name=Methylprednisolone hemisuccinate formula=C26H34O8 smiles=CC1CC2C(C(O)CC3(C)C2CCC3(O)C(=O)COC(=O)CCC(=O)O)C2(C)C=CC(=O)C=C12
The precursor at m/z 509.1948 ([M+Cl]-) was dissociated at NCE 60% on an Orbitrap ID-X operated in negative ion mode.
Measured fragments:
125.060 : 0.35 [C7H9O2-]; 135.081 : 0.10 [C9H11O-]; 159.044 : 0.13 [C10H7O2-]; 186.067 : 0.16 [C12H10O2-];
201.091 : 0.22 [C13H13O2-]; 294.125 : 0.88 [C19H18O3-]; 309.148 : 1.00; 325.182 : 0.08;
327.158 : 0.08; 343.189 : 0.11
